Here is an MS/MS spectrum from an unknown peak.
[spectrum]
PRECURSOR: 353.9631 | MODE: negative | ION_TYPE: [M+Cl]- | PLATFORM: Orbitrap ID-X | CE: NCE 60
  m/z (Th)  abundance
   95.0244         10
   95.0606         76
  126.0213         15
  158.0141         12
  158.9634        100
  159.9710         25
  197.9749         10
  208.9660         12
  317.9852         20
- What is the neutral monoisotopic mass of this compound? 318.9949
- Fragment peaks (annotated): 317.9852 C11H10Cl2N3O2S-; 158.9634 C6H3Cl2N-; 95.0606 C5H7N2-
- Write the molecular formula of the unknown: C11H11Cl2N3O2S
- What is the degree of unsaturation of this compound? 7
- Please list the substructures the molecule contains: aniline nitrogen; sulfonamide; benzene ring; pyrazole; aryl chloride
- Structure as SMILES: Cc1nn(C)cc1S(=O)(=O)Nc1ccc(Cl)c(Cl)c1
- Any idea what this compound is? N-(3,4-dichlorophenyl)-1,3-dimethyl-1H-pyrazole-4-sulfonamide
